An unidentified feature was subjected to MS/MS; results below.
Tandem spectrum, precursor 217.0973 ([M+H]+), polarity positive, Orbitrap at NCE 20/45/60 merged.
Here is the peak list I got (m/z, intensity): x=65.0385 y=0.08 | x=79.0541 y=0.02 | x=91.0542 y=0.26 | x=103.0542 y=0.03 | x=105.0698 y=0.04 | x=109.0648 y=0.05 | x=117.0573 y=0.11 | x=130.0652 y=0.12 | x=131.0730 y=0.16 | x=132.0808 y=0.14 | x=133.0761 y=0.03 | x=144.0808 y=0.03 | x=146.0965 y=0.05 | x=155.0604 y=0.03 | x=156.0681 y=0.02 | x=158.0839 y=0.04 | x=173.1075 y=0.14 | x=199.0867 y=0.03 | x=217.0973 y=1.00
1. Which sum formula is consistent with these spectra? C12H12N2O2
2. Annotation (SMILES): Cc1cccc(-n2ncc(C(=O)O)c2C)c1
